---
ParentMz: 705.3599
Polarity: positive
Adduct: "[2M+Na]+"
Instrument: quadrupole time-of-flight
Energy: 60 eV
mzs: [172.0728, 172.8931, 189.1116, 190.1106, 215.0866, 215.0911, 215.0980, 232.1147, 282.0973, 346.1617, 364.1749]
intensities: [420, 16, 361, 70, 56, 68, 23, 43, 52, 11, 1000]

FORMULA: C18H23N5O2
SMILES: O=C(Nc1ncn(C2CCCCC2)n1)NC1c2ccccc2CC1O
